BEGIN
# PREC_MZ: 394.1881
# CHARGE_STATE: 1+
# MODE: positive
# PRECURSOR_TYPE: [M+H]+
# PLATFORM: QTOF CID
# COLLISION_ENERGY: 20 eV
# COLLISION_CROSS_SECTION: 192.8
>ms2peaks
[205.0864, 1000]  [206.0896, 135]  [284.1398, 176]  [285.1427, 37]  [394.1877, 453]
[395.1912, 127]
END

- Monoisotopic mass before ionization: 393.1801
- Which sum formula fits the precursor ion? C21H24N5O3+
- Interpreted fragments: 284.1398 C16H18N3O2+; 205.0864 C12H13O3+
- Any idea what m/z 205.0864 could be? C12H13O3+
- Which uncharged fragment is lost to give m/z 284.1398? C5H6N2O
- Based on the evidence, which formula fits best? C21H23N5O3
- Total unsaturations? 13
- Notes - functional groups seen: amide; benzene ring; pyrazole
- Structure, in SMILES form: Cc1ccc(-n2nc(C)cc2NC(=O)c2cccc(OCC3CCCO3)c2)nn1
